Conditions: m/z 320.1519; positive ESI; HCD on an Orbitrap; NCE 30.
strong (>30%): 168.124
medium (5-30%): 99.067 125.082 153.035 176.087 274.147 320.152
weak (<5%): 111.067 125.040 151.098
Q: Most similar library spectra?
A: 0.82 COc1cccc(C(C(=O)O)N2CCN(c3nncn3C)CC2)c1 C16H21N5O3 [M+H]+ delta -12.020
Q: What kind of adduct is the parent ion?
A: [M+H]+
Q: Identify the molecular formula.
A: C15H18FN5O2
Q: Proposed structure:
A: Cn1cnnc1N1CCN(C(C(=O)O)c2ccc(F)cc2)CC1
